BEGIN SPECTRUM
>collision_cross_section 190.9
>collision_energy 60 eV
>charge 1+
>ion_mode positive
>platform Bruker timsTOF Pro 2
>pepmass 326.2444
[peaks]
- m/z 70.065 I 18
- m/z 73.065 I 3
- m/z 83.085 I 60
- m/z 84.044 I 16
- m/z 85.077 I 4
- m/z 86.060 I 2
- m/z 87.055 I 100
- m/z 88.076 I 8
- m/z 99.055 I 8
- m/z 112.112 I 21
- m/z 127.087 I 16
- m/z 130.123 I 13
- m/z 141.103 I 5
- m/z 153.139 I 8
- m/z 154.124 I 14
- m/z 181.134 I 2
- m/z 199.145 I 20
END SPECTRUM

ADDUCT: [M+H]+
FORMULA: C17H31N3O3
RDBE: 4
SMILES: CCC1CN(C(=O)NCCNC(=O)CC2CCCC2)CC(C)O1
NAME: 2-cyclopentyl-N-{2-[(2-ethyl-6-methylmorpholine-4-carbonyl)amino]ethyl}acetamide
